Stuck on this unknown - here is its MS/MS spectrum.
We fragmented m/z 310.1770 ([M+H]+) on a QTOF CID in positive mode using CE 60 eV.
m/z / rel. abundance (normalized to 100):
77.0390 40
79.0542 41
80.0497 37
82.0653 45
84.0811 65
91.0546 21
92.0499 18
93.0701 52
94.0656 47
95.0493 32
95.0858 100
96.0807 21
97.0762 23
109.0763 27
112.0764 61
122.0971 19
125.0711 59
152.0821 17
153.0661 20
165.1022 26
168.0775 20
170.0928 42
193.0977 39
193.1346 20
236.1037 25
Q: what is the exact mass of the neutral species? 309.1689. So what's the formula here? C15H23N3O4. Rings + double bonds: 6. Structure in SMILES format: CC(C)C1OCCC1C(=O)N1CCC(c2n[nH]c(=O)o2)CC1. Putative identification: 5-{1-[2-(propan-2-yl)oxolane-3-carbonyl]piperidin-4-yl}-2,3-dihydro-1,3,4-oxadiazol-2-one.
